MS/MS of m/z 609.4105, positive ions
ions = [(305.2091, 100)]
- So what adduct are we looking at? [2M+H]+
- Exact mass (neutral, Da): 304.2012
- What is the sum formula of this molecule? C15H24N6O
- Product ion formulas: 305.2091 C15H25N6O+
- Which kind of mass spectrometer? Bruker timsTOF Pro 2
- Which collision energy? 20 eV
- Collision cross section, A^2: 233.1
